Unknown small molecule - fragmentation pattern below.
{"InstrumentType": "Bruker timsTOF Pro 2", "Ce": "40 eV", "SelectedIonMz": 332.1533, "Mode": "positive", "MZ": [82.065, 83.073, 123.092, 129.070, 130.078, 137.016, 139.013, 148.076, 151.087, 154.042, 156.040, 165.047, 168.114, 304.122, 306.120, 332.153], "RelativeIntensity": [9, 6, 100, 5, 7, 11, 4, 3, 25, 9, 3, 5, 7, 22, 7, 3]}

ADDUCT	[M+H]+
NEUTRAL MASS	331.1451
PRECURSOR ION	C18H23ClN3O+
FRAGMENTS	304.122 C16H19ClN3O+; 151.087 C8H11N2O+; 137.016 C8H6Cl+; 123.092 C7H11N2+; 82.065 C5H8N+
NEUTRAL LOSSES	C2H4 (ethylene) to 304.122
FORMULA	C18H22ClN3O
RDBE	9
GROUPS	amide; benzene ring; pyrazole; aryl chloride
SMILES	Cc1nn(C)c(C)c1CC(=O)NC1(c2ccc(Cl)cc2)CCC1
